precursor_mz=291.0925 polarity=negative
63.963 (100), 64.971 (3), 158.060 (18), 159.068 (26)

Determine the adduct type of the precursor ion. [M-H]-
Which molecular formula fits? C13H16N4O2S
Ion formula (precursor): C13H15N4O2S-
Assign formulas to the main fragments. 159.068 C8H7N4-, 63.963 O2S-
Seeing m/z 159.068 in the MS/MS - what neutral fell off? C5H8O2S
Calc. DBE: 8
Predicted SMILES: O=S(=O)(CCC1CC1)Nc1cc(-c2ccncc2)n[nH]1
Name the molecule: 2-cyclopropyl-N-[3-(pyridin-4-yl)-1H-pyrazol-5-yl]ethane-1-sulfonamide
Instrument: Bruker timsTOF Pro 2
Collision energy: 60 eV
CCS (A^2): 169.8
